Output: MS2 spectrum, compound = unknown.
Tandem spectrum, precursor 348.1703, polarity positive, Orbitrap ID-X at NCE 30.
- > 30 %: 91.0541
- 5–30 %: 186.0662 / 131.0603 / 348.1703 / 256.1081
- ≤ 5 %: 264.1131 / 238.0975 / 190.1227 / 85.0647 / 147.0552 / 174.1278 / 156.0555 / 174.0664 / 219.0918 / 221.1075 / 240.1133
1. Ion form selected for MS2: [M+H]+
2. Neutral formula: C21H21N3O2
3. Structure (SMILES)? O=C(c1nccc2cccnc12)N(Cc1ccccc1)CC1CCCO1
